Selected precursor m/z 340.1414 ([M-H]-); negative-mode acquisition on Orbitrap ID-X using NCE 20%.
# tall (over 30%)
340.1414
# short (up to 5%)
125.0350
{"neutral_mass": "341.1488", "formula": "C17H19N5O3", "rdbe": "11", "smiles": "Cc1cc(=O)nc(-n2nc(-c3ccco3)cc2NC(=O)C(C)(C)C)[nH]1"}
